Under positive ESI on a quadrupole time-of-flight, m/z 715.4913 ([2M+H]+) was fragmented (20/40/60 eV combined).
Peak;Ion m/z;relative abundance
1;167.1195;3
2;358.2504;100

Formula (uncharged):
C21H31N3O2
Assign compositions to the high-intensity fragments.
358.2504 C21H32N3O2+, 167.1195 C9H15N2O+
Report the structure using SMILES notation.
O=C(c1noc2c1CCCC2)N1CCC2(CCN(CC3CCC3)CC2)C1
Proper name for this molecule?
8-(cyclobutylmethyl)-2-(4,5,6,7-tetrahydro-1,2-benzoxazole-3-carbonyl)-2,8-diazaspiro[4.5]decane
